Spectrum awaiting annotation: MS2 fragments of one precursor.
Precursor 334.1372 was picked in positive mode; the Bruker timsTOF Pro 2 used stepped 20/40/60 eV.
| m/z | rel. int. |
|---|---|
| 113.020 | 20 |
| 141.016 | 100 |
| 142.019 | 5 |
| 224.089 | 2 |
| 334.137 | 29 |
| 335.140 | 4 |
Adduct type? [M+H]+
Top-ranked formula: C17H17F2N3O2
Please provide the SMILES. O=C(c1ccc(F)cc1F)N1CCC(c2nc(C3CC3)no2)CC1
